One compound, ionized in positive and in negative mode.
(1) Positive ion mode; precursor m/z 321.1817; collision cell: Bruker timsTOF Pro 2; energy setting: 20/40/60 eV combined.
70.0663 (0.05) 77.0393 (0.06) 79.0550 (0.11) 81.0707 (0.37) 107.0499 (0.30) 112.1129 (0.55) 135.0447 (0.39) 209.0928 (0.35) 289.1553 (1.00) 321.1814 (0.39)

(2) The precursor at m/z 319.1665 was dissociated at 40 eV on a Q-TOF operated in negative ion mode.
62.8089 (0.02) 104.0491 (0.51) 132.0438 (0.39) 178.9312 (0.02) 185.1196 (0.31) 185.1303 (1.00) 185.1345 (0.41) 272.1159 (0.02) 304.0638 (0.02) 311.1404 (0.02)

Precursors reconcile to 320.1744 from 321.1817 as [M+H]+; 320.1738 from 319.1665 as [M-H]-.
Formula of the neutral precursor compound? C17H24N2O4. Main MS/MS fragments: from the [M+H]+ precursor, 289.1553 C16H21N2O3+; 209.0928 C10H13N2O3+; 135.0447 C8H7O2+; 112.1129 C7H14N+; 81.0707 C6H9+. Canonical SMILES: COC1CCC(N(C)C(=O)NCc2ccc(C(=O)O)cc2)CC1.
